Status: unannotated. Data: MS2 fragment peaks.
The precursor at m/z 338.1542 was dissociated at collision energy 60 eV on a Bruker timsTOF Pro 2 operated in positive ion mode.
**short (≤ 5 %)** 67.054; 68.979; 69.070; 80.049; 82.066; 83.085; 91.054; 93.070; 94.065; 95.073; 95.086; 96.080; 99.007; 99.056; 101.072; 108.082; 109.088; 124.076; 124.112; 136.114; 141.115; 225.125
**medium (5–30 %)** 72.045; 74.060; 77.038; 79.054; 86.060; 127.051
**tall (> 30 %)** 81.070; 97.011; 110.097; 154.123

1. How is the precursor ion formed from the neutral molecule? [M+H]+
2. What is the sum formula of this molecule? C16H23N3O3S
3. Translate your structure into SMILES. O=C(CN1CCOC2CCCCC21)NC(=O)NCc1cccs1
